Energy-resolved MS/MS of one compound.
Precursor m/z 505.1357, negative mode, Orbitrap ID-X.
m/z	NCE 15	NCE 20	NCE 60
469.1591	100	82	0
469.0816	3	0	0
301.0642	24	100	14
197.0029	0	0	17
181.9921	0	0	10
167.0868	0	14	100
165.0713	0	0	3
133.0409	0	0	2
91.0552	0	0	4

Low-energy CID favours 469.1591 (C28H25N2O3S-), whereas high-energy CID favours 167.0868 (C13H11-).
Ionization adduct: [M+Cl]-. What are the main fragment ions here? 469.1591 C28H25N2O3S-, 197.0029 C7H5N2O3S-, 167.0868 C13H11-. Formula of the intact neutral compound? C28H26N2O3S. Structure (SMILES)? O=C(Nc1ccc(S(=O)(=O)NCCc2ccccc2)cc1)C(c1ccccc1)c1ccccc1.
